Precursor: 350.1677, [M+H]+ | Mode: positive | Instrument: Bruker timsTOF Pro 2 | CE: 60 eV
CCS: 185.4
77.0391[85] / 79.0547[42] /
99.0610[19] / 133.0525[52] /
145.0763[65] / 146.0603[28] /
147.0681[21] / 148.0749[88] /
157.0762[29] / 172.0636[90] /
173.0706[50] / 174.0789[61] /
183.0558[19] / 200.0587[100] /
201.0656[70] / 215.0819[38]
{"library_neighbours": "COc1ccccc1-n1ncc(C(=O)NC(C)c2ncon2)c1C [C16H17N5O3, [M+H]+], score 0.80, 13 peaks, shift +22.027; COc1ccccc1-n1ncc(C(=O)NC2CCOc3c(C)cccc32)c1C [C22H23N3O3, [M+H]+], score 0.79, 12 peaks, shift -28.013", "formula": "C18H21F2N3O2", "fragments": "200.0587 C11H8N2O2+; 172.0636 C10H8N2O+; 77.0391 C6H5+", "diagnostic_ions": "77.0391 = phenyl", "rdbe": "9", "smiles": "COc1ccccc1-n1ncc(C(=O)NCC2CCCC2(F)F)c1C"}
